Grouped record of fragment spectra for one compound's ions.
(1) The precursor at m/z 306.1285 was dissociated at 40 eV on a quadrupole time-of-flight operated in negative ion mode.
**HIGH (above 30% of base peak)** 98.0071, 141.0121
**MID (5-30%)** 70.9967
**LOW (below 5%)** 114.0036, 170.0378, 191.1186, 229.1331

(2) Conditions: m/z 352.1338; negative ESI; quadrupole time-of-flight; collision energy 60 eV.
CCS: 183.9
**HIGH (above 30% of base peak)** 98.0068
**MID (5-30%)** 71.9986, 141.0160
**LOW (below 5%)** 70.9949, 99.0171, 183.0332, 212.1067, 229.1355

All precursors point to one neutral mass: 307.1358 from 306.1285 as [M-H]-, 307.1356 from 352.1338 as [M+HCOO]-.
1. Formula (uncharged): C15H21N3O2S
2. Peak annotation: from the [M+HCOO]- precursor, 98.0068 C4H4NS-
3. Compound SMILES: Cc1nc(CNC(=O)CC2CC3CCC2C3)sc1C(N)=O
